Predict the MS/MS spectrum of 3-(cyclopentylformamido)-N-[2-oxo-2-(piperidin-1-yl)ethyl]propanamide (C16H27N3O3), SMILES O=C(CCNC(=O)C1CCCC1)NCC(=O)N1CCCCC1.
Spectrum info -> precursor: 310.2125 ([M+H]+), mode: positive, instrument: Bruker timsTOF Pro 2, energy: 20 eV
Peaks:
```
(69.0697,2) (C5H9+)
(86.0966,53) (C5H12N+)
(97.0649,5) (C6H9O+)
(112.0397,4) (C5H6NO2+)
(114.0918,15) (C6H12NO+)
(126.0914,5) (C7H12NO+)
(143.1186,100) (C7H15N2O+)
(168.1027,96) (C9H14NO2+)
(197.1290,8) (C10H17N2O2+)
(214.1546,5) (C10H20N3O2+)
(225.1238,74) (C11H17N2O3+)
(292.2025,3) (C16H26N3O2+)
(310.2130,17) (C16H28N3O3+)
```
